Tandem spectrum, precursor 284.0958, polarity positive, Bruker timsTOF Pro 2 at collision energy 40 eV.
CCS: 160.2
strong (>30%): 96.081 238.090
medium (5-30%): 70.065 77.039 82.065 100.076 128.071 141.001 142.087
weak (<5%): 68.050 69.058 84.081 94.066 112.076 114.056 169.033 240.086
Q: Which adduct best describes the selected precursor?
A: [M+H]+
Q: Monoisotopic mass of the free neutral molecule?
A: 283.0878
Q: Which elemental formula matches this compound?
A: C13H17NO4S
Q: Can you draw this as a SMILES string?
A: O=C(O)C1CCCN1CCS(=O)(=O)c1ccccc1
Q: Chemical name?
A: (2S)-1-[2-(benzenesulfonyl)ethyl]pyrrolidine-2-carboxylic acid
